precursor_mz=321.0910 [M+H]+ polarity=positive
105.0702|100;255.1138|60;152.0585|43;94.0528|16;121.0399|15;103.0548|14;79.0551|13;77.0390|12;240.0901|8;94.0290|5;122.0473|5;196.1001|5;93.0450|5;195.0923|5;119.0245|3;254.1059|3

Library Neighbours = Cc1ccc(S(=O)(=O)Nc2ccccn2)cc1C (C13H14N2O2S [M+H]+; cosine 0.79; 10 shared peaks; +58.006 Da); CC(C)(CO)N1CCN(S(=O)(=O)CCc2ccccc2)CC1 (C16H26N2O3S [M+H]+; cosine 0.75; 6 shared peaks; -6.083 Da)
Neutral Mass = 320.0831
Candidate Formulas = C15H16N2O4S (+2.0 ppm), C20H13FO3 (-3.6 ppm), C11H20F3O3PS (+4.5 ppm), C8H19ClFN4O4P (+6.5 ppm); 78 CHNOPSFCl formulas within 10 ppm
Formula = C15H16N2O4S
Precursor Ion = C15H17N2O4S+
Fragments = 152.0585 C7H8N2O2+; 122.0473 C6H6N2O+; 121.0399 C6H5N2O+; 105.0702 C8H9+; 103.0548 C8H7+; 94.0528 C5H6N2+; 94.0290 C5H4NO+; 77.0390 C6H5+
Diagnostic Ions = 77.0390 = phenyl
Smiles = COC(=O)c1ccnc(NS(=O)(=O)c2ccc(C)c(C)c2)c1
Name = methyl 2-(3,4-dimethylbenzenesulfonamido)pyridine-4-carboxylate
Instrument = Bruker timsTOF Pro 2
Collision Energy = 40 eV
Ccs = 175.1
